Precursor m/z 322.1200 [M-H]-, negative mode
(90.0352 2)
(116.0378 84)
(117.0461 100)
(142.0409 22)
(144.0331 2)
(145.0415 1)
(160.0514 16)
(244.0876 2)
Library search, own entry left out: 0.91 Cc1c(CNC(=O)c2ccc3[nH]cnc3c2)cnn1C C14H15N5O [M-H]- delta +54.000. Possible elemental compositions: C9H19FN7O3P (+0.5 ppm), C18H17N3O3 (+0.9 ppm), C7H20ClF2N7O3 (-3.5 ppm), C17H22ClNO3 (-4.8 ppm); 44 CHNOPSFCl formulas within 10 ppm. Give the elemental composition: C18H17N3O3. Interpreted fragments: 142.0409 C8H4N3-; 117.0461 C7H5N2-; 116.0378 C7H4N2-. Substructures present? carboxylic acid; amide; benzene ring; pyrazole. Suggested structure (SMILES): Cc1ccccc1C(CC(=O)O)NC(=O)c1ccc2[nH]ncc2c1. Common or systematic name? 3-[(1H-indazol-5-yl)formamido]-3-(2-methylphenyl)propanoic acid. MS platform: Bruker timsTOF Pro 2. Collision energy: 60 eV. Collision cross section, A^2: 186.3.
